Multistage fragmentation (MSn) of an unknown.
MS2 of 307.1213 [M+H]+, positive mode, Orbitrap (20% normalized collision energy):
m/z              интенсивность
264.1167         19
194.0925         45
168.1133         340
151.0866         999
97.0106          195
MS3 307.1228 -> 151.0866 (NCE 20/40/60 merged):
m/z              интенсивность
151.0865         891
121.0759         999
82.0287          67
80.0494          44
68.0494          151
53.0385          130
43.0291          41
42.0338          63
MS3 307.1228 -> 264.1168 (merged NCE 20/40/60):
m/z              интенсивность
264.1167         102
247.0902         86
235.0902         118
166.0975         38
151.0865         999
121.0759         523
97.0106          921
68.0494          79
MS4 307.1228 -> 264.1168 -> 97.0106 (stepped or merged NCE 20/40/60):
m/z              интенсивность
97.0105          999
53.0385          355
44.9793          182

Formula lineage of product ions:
C14H19N4O2S+ -(C6H8N2OS)-> C8H11N2O+
C14H19N4O2S+ -(CHNO)-> C13H18N3OS+ -(C8H13N3O)-> C5H5S+
What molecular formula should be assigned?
C14H18N4O2S
Structure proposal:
Cn1nc(CNC(=O)NCc2cccs2)c2c1CCOC2
